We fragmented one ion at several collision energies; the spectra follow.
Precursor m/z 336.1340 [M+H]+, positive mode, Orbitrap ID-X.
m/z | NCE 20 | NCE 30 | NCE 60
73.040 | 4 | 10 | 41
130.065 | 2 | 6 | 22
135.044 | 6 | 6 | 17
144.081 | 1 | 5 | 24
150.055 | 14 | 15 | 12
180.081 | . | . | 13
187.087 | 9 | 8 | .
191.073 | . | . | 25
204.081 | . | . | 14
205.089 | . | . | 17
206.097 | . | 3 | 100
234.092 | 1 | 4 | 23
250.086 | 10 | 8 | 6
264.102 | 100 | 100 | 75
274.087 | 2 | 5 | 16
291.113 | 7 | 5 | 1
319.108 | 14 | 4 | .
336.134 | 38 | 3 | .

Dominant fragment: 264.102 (C17H14NO2+) at low energy, 206.097 (C15H12N+) at high energy.
- For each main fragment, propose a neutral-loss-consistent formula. 319.108 C19H15N2O3+; 274.087 C18H12NO2+; 264.102 C17H14NO2+; 234.092 C16H12NO+; 206.097 C15H12N+; 205.089 C15H11N+; 204.081 C15H10N+; 191.073 C14H9N+
- What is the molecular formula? C19H17N3O3
- Output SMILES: NC(=O)C1Cc2c([nH]c3ccccc23)C(c2ccc3c(c2)OCO3)N1
